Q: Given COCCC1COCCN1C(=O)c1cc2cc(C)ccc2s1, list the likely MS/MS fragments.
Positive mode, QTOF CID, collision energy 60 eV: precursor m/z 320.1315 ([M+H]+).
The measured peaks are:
above 30% of base peak: 175.022, 147.027, 103.055
5-30%: 77.039
below 5%: 121.011, 115.055, 68.980
